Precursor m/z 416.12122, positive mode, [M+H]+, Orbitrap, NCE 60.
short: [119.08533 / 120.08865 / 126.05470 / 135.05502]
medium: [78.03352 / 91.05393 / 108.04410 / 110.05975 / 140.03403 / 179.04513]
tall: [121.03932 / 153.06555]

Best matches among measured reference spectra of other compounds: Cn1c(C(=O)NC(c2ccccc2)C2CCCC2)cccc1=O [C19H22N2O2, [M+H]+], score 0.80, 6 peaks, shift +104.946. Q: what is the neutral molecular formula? C21H16F3N3O3. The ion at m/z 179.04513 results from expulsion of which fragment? C13H10F3N. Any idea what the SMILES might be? COc1ccncc1C(=O)NC(=O)Nc1ccc(-c2ccccc2)c(C(F)(F)F)c1. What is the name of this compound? S1P1 Agonist III.
